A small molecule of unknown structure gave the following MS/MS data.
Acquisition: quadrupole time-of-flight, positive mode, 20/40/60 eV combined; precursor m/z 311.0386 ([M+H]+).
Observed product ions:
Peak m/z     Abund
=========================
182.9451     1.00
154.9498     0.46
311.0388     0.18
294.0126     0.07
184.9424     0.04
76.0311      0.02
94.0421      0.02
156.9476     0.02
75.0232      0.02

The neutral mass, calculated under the [M+H]+ assumption, is 311.0386 - 1.0073 = 310.0313 Da.
Elemental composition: C13H15BrN2O2, -1.2 ppm, RDBE 7.
Peak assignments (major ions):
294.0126 C13H13BrNO2+, loss of ammonia (H3N)
182.9451 C7H4BrO+, loss of C6H12N2O
154.9498 C6H4Br+, loss of C7H12N2O2
Substructure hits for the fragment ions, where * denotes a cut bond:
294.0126 *C(=O)C1CN(C(=O)c2ccccc2Br)CC1C
182.9451 *C(=O)c1ccccc1Br
154.9498 *c1ccccc1Br
Pretty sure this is CC1CN(C(=O)c2ccccc2Br)CC1C(N)=O - formula checks out as C13H15BrN2O2.
